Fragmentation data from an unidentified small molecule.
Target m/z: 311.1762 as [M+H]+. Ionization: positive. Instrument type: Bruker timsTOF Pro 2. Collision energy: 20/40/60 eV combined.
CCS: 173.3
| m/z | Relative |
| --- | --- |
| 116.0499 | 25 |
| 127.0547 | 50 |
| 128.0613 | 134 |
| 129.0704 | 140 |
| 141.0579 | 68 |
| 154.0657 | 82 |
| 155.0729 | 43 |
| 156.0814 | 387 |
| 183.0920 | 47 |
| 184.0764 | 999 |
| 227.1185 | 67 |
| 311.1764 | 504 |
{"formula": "C19H22N2O2", "smiles": "C1COCC2(CC2)CN1C(=O)c1cc(C)cc2c(C)ccnc12"}
